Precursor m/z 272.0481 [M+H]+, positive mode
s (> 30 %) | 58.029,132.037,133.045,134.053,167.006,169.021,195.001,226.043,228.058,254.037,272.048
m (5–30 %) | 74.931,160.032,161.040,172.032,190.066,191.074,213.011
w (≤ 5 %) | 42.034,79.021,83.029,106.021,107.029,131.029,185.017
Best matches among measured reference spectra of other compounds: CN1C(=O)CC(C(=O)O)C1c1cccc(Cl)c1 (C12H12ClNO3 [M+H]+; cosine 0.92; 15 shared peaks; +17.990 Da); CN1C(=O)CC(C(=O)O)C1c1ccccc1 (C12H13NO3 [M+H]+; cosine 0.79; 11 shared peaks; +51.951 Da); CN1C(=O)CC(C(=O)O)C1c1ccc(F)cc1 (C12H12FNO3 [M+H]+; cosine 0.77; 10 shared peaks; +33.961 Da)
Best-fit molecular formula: C12H11ClFNO3
Give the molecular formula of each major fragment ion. 254.037 C12H10ClFNO2+, 226.043 C11H10ClFNO+, 195.001 C10H5ClFO+, 169.021 C9H7ClF+, 167.006 C9H5ClF+, 134.053 C9H7F+, 133.045 C9H6F+, 58.029 C2H4NO+
Common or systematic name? 2-(4-chloro-3-fluorophenyl)-1-methyl-5-oxopyrrolidine-3-carboxylic acid
Top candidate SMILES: CN1C(=O)CC(C(=O)O)C1c1ccc(Cl)c(F)c1
MS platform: Orbitrap ID-X, MSn scans merged into one pseudo-MS2
Which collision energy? merged NCE 20/30/40/60
